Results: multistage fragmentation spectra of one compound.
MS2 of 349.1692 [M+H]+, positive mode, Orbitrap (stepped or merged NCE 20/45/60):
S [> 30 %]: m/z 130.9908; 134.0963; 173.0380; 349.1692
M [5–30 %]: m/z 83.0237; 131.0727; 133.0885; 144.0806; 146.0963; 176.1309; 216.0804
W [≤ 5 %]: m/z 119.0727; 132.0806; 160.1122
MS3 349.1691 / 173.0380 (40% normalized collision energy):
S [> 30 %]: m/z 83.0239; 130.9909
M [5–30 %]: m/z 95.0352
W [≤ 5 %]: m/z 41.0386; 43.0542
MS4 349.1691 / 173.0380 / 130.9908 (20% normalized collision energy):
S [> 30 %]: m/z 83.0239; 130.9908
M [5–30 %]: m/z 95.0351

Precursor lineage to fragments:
C17H25N4O2S+, minus C11H16N2 gives C6H9N2O2S+, minus C3H6 gives C3H3N2O2S+
1. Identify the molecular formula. C17H24N4O2S
2. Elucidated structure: CC(C)n1cc(S(=O)(=O)N2CCN(C)CC2c2ccccc2)cn1
